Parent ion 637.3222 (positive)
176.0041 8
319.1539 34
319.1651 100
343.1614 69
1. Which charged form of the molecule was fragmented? [2M+H]+
2. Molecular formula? C17H22N2O4
3. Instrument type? Bruker timsTOF Pro 2
4. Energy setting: 20 eV
5. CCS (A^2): 257.7
